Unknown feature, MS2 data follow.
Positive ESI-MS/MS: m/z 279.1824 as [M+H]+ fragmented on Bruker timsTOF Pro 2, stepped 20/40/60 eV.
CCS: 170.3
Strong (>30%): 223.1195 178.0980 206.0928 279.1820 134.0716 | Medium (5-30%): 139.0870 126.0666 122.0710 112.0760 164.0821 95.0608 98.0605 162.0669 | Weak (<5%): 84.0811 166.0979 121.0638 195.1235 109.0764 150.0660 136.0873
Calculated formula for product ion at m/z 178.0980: C9H12N3O+. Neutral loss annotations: C4H8 (butene) to 223.1195. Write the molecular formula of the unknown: C14H22N4O2. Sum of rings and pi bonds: 6. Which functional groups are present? lactam, aniline nitrogen. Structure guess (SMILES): CC(C)COc1cncc(NC2CCC(=O)N(C)C2)n1.
